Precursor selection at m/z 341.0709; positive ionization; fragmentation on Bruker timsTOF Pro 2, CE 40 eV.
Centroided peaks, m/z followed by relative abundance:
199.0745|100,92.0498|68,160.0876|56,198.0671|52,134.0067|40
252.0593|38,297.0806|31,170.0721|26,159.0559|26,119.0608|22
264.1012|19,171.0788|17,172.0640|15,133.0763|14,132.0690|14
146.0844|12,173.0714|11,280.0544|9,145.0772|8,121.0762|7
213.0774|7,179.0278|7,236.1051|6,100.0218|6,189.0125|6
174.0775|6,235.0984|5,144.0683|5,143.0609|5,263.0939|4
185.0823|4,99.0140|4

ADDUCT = [M+H]+
NEUTRAL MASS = 340.0630
FORMULA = C16H12N4O3S
GROUPS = pyridine, thiophene, pyrimidine
NAME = 3-({9-methyl-4-oxo-4H-pyrido[1,2-a]pyrimidin-2-yl}methyl)-5-(thiophen-2-yl)-2,3-dihydro-1,3,4-oxadiazol-2-one
SMILES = n1c(-c2cccs2)oc(=O)n1Cc1cc(=O)n2cccc(C)c2n1
